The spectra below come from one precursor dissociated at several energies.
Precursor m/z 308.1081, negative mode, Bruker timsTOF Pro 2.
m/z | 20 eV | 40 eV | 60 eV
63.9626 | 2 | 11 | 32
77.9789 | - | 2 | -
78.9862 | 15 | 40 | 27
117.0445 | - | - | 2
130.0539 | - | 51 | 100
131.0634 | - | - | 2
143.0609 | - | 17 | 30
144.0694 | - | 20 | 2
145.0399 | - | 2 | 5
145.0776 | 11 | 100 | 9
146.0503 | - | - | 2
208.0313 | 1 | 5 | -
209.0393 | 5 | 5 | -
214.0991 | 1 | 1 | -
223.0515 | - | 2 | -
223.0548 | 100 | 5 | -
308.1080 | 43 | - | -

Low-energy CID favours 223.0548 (C10H11N2O2S-), whereas high-energy CID favours 130.0539 (C8H6N2-).
{"adduct": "[M-H]-", "fragments": "223.0548 C10H11N2O2S-; 145.0776 C9H9N2-; 144.0694 C9H8N2-; 143.0609 C9H7N2-; 130.0539 C8H6N2-; 78.9862 CH3O2S-; 63.9626 O2S-", "formula": "C14H19N3O3S", "smiles": "CC(C)NC(=O)Cn1c(CS(C)(=O)=O)nc2ccccc21"}
